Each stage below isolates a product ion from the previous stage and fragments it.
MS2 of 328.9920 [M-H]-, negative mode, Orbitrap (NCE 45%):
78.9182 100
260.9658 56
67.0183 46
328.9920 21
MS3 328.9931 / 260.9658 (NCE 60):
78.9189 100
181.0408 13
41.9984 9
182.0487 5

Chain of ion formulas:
C15H10BrN2O2-, minus C4H4O gives C11H6BrN2O-
1. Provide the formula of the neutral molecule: C15H11BrN2O2
2. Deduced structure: Cc1cc(NC(=O)c2ccco2)c2cc(Br)ccc2n1
